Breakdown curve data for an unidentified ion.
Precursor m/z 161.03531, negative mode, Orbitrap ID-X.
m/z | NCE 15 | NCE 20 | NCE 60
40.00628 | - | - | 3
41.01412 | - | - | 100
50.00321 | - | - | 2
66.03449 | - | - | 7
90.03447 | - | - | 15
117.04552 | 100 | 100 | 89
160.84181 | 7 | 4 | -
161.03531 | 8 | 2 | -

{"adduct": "[M-H]-", "fragments": "117.04552 C7H5N2-", "formula": "C8H6N2O2", "name": "Indazole-3-carboxylic acid", "smiles": "O=C(O)c1n[nH]c2ccccc12"}
